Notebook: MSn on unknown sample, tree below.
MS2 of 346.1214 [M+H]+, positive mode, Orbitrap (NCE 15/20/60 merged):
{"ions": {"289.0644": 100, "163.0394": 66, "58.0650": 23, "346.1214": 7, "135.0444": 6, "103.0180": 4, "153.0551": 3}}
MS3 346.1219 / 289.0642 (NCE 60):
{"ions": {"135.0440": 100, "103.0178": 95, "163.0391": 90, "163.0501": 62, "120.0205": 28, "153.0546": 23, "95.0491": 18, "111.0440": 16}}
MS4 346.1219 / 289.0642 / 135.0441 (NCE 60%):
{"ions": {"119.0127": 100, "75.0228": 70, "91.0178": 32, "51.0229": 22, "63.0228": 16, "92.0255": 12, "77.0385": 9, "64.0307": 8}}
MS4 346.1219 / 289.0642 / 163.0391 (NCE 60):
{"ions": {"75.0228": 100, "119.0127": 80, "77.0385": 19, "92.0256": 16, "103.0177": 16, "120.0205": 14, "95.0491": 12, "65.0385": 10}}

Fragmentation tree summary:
C17H20N3O3S+, minus C3H7N gives C14H13N2O3S+, minus C6H6N2OS gives C8H7O2+
C17H20N3O3S+, minus C3H7N gives C14H13N2O3S+, minus C5H6N2S gives C9H7O3+
- Determine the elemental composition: C17H19N3O3S
- Tentative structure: CCN1CCc2nc(NC(=O)c3ccc(C(=O)OC)cc3)sc2C1
- Record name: METHYL 4-({5-ETHYL-4H,5H,6H,7H-[1,3]THIAZOLO[5,4-C]PYRIDIN-2-YL}CARBAMOYL)BENZOATE
